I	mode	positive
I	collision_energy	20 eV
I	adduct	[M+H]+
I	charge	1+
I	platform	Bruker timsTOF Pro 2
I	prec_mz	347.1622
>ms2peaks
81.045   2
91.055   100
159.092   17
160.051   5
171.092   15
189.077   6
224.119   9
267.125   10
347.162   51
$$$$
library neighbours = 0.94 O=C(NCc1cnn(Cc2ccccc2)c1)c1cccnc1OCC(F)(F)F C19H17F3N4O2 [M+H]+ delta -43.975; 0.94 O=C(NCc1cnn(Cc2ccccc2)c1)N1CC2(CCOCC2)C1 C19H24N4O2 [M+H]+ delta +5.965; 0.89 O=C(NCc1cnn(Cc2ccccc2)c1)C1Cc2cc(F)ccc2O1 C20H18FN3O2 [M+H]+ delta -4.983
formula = C19H18N6O
smiles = Cn1ncc2cc(C(=O)NCc3cnn(Cc4ccccc4)c3)cnc21
name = N-[(1-benzyl-1H-pyrazol-4-yl)methyl]-1-methyl-1H-pyrazolo[3,4-b]pyridine-5-carboxamide
